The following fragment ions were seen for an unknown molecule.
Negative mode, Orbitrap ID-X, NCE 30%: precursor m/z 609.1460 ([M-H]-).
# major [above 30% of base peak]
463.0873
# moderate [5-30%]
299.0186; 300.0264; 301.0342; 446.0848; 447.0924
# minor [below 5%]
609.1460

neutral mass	610.1534
fragments	463.0873 C21H19O12-, 447.0924 C21H19O11-, 446.0848 C21H18O11-, 301.0342 C15H9O7-, 300.0264 C15H8O7-, 299.0186 C15H7O7-
neutral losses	C6H10O4 (an anhydro-deoxyhexose) to 463.0873, C6H10O5 (an anhydrohexose) to 447.0924
formula	C27H30O16
groups	phenol, alcohol, glycoside, benzene ring
smiles	CC1OC(Oc2cc(O)c3c(=O)c(OC4OC(CO)C(O)C(O)C4O)c(-c4ccc(O)cc4)oc3c2O)C(O)C(O)C1O
name	Sinocrassoside C1
